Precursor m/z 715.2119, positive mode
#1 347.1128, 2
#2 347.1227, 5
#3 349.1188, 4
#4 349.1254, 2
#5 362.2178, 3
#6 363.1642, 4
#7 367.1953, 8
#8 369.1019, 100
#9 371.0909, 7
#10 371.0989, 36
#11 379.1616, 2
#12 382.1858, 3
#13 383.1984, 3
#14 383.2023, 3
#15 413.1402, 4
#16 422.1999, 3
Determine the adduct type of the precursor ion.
[2M+Na]+
Molecular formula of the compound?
C15H23ClN2O3S
Instrument:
Bruker timsTOF Pro 2
Which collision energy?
stepped 20/40/60 eV
Collision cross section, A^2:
265.3
